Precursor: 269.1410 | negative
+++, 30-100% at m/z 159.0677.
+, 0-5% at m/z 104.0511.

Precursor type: [M-H]-. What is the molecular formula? C15H18N4O. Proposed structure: O=C(CC1CCCC1)Nc1cc(-c2ccncc2)n[nH]1. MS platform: Bruker timsTOF Pro 2. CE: 40 eV. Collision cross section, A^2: 170.3.
